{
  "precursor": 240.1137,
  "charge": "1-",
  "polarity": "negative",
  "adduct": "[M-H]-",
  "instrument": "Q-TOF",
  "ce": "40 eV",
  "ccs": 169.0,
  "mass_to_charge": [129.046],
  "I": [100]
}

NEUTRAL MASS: 241.1215
FORMULA: C14H15N3O
FRAGMENTS: 129.046 C8H5N2-
RDBE: 9
GROUPS: amide, pyridine
SMILES: CC1(C)CC1NC(=O)c1ccnc2ccncc12
